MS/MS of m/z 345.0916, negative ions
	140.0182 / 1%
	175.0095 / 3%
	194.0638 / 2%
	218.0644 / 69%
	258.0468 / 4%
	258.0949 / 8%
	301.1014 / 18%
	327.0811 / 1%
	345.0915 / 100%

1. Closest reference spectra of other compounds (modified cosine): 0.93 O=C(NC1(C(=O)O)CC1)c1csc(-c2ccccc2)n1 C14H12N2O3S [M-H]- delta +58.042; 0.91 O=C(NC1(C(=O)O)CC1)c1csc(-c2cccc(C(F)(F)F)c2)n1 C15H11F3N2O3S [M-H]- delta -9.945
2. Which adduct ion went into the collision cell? [M-H]-
3. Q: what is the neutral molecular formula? C17H18N2O4S
4. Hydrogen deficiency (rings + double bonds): 10
5. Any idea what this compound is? 1-{2-[4-(propan-2-yloxy)phenyl]-1,3-thiazole-4-amido}cyclopropane-1-carboxylic acid
6. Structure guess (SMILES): CC(C)Oc1ccc(-c2nc(C(=O)NC3(C(=O)O)CC3)cs2)cc1
7. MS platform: Bruker timsTOF Pro 2
8. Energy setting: 20 eV
9. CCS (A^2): 202.8
